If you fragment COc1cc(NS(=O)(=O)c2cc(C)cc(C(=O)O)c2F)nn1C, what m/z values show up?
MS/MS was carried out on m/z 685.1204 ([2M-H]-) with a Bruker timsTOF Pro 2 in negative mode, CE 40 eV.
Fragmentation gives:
M 5–30 %: 214.0985. S > 30 %: 278.0604 [C12H12N3O3S-] 264.0450 [C11H10N3O3S-].
Collision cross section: 225.9
